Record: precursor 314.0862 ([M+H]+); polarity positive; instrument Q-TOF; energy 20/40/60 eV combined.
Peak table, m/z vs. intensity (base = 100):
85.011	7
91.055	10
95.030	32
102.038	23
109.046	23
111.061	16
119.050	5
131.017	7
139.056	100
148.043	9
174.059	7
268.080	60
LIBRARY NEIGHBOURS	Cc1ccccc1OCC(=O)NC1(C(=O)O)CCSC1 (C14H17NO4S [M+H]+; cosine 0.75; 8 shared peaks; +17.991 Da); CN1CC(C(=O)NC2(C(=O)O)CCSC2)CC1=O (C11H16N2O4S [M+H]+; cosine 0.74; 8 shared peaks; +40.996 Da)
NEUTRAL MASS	313.0784
CANDIDATE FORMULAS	C14H16FNO4S (+1.6 ppm), C12H18F3NOS2 (+2.3 ppm), C12H16ClN5OS (+8.0 ppm), C8H16ClF4N3O3 (-8.7 ppm); 51 CHNOPSFCl formulas within 10 ppm
FORMULA	C14H16FNO4S
FRAGMENTS	268.080 C13H15FNO2S+; 148.043 C5H10NO2S+; 139.056 C8H8FO+; 111.061 C7H8F+; 109.046 C7H6F+; 102.038 C4H8NS+; 95.030 C6H4F+
DIAGNOSTIC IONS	109.046 = fluorobenzyl
SMILES	CC(Oc1cccc(F)c1)C(=O)NC1(C(=O)O)CCSC1
